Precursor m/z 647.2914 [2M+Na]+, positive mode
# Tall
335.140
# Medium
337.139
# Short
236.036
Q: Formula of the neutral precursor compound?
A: C15H24N2O3S
Q: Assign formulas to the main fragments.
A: 335.140 C15H24N2NaO3S+, 236.036 C9H11NNaO3S+
Q: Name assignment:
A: N-[2-(2-methoxyphenyl)ethyl]-2-methylpiperidine-1-sulfonamide
Q: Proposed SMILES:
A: COc1ccccc1CCNS(=O)(=O)N1CCCCC1C
Q: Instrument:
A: Bruker timsTOF Pro 2
Q: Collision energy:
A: 40 eV
Q: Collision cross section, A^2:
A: 241.3
